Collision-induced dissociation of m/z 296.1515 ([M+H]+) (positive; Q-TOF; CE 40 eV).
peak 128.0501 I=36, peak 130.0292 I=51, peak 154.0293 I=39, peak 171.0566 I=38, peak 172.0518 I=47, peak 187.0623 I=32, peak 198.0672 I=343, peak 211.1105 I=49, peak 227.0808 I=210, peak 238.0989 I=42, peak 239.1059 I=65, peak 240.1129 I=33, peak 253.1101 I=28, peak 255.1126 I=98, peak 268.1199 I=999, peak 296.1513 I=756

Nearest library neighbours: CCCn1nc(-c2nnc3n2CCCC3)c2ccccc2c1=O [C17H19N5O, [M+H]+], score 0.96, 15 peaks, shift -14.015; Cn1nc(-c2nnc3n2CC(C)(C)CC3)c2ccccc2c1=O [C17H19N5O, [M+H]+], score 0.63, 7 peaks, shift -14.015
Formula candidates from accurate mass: C13H18FN5O2 (-0.8 ppm), C16H17N5O (+3.1 ppm), C15H22ClN3O (-3.1 ppm), C10H19F2N5O3 (-4.6 ppm), C8H21N7O3S (+5.3 ppm); 20 CHNOPSFCl formulas within 10 ppm
Neutral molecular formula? C16H17N5O
Name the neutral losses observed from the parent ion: C2H4 (ethylene) to 268.1199
Annotation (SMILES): c1cccc2c(=O)n(CC)nc(-c3nnc4n3CCCC4)c12
